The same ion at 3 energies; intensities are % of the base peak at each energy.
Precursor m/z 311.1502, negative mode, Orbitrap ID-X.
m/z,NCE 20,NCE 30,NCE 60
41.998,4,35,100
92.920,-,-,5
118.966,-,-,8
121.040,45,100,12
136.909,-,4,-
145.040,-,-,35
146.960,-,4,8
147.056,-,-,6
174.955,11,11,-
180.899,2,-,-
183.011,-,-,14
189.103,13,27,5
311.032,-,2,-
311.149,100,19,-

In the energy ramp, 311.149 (C17H19N4O2-) starts as the base peak and 41.998 (CNO-) ends as it.
By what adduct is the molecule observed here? [M-H]-
Write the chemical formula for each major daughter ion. 189.103 C11H13N2O-; 145.040 C8H5N2O-; 121.040 C6H5N2O-; 41.998 CNO-
Formula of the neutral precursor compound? C17H20N4O2
Elucidated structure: CCN(CC)c1ccc(C=NNC(=O)c2ccncc2)c(O)c1
